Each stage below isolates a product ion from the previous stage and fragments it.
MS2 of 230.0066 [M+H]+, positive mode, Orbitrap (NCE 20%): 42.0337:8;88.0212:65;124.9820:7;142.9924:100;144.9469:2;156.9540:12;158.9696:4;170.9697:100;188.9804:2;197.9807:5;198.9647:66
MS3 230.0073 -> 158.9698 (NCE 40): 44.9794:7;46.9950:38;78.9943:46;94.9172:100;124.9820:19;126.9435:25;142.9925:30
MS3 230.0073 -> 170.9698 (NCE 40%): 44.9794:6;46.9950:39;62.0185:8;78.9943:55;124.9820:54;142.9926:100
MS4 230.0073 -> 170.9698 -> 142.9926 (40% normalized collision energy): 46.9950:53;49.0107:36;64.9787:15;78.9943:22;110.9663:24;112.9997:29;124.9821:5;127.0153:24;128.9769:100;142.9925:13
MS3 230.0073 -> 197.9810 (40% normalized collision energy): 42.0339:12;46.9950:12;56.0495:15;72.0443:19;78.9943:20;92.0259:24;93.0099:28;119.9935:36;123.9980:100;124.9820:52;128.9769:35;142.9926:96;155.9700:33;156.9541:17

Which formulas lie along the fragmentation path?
C5H13NO3PS2+ -(C3H5NO)-> C2H8O2PS2+
C5H13NO3PS2+ -(C2H5NO)-> C3H8O2PS2+
C5H13NO3PS2+ -(CH4O)-> C4H9NO2PS2+
Q: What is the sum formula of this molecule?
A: C5H12NO3PS2
Q: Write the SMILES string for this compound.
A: CNC(=O)CSP(=S)(OC)OC
Q: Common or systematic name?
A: dimethoate
